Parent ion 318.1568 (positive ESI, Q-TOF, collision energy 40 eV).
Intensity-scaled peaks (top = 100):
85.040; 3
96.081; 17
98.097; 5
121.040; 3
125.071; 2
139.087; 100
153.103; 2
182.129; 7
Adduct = [M+H]+
Neutral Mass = 317.1488
Precursor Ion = C15H20N5O3+
Fragments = 182.129 C9H16N3O+; 139.087 C7H11N2O+; 121.040 C6H5N2O+; 98.097 C6H12N+; 96.081 C6H10N+
Formula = C15H19N5O3
Rdbe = 9
Groups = tertiary amine; urea; piperidine; furan
Smiles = O=C1NCCN1C1CCN(Cc2nc(-c3ccoc3)no2)CC1
